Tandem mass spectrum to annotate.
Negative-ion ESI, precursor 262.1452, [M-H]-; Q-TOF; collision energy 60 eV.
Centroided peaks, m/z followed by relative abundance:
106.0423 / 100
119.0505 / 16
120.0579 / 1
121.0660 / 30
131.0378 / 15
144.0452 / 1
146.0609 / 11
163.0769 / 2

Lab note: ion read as [M-H]-, so M = 262.1452 + 1.0073 = 263.1525 Da.
Exam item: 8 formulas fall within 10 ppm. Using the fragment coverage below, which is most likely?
C15H21NO3 +1.3 ppm, 100%
C9H22N5O2P +5.2 ppm, 84%
C8H18FN7O2 +7.1 ppm, 91%
Taking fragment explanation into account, C15H21NO3 ranks highest (+1.3 ppm; RDBE 6).
Annotated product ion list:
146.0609 C9H8NO-, loss of C6H12O2
131.0378 C8H5NO-, loss of C7H15O2
121.0660 C8H9O-, loss of C7H11NO2
119.0505 C8H7O-, loss of C7H13NO2
106.0423 C7H6O-, loss of C8H14NO2
Substructures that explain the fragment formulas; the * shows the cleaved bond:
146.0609 *NC(=O)c1ccc(CC)cc1*
121.0660 *c1ccc(CC)cc1O
119.0505 *c1ccc(CC)cc1O
106.0423 *Cc1ccc(*)c(O)c1
It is 4-ethyl-2-hydroxy-N-(3-hydroxy-2,2-dimethylcyclobutyl)benzamide, C15H21NO3; SMILES string CCc1ccc(C(=O)NC2CC(O)C2(C)C)c(O)c1.
